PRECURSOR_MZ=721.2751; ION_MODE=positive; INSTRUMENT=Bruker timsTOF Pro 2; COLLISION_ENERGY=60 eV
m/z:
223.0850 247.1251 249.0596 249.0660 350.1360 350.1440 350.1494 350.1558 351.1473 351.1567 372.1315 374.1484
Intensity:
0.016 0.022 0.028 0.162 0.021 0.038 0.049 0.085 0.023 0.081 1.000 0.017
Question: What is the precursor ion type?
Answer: [2M+Na]+
Question: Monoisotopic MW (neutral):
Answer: 349.1426
Question: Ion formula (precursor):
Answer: C40H38N6NaO6+
Question: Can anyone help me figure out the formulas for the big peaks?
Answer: 372.1315 C20H19N3NaO3+, 249.0660 C15H9N2O2+
Question: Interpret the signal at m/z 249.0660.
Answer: C15H9N2O2+
Question: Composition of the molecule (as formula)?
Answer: C20H19N3O3
Question: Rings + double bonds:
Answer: 13
Question: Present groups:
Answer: amide, benzene ring
Question: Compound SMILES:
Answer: O=C(NCC1CCOC1)c1nn(-c2ccccc2)c(=O)c2ccccc12
